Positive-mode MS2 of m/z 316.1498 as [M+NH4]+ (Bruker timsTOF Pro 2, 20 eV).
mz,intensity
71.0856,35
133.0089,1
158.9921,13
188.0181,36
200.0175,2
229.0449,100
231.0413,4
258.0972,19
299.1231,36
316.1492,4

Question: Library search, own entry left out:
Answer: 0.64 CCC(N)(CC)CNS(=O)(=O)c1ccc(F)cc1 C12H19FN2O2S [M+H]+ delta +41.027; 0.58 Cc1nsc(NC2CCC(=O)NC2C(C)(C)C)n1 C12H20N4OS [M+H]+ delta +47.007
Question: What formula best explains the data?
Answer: C14H19FN2O2S
Question: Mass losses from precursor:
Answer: H3N (ammonia from the adduct) to 299.1231
Question: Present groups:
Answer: nitrile, sulfonamide, benzene ring, aryl fluoride
Question: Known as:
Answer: N-(2-cyanoethyl)-N-(2,2-dimethylpropyl)-2-fluorobenzene-1-sulfonamide
Question: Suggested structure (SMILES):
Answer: CC(C)(C)CN(CCC#N)S(=O)(=O)c1ccccc1F
